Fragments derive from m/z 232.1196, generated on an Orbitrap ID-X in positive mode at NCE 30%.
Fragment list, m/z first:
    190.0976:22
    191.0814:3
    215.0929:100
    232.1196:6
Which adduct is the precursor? [M+H]+
Best-fit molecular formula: C11H13N5O
What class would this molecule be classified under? Benzodiazines
Give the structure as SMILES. Cc1nc(N=C(N)N)nc2cc(OC)ccc12
Common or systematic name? MPO-IN-28
